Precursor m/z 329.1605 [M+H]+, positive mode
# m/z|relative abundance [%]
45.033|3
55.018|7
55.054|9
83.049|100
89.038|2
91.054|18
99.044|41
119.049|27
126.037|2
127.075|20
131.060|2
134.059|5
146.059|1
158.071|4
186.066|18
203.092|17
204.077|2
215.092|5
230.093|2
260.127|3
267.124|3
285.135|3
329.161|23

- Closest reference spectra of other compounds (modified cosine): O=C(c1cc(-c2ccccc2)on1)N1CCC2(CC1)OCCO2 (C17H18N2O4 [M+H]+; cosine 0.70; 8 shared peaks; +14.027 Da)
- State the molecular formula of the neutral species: C17H20N4O3
- What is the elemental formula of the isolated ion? C17H21N4O3+
- What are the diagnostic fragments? 91.054 = benzyl/tropylium
- Class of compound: Organoheterocyclic compounds / Piperidines
- 2D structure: O=C(c1cccc(Cn2cncn2)c1)N1CCC2(CC1)OCCO2
- Name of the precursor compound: 8-{3-[(1H-1,2,4-TRIAZOL-1-YL)METHYL]BENZOYL}-1,4-DIOXA-8-AZASPIRO[4.5]DECANE
- Which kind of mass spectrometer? Orbitrap ID-X
- Energy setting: merged NCE 20/30/60
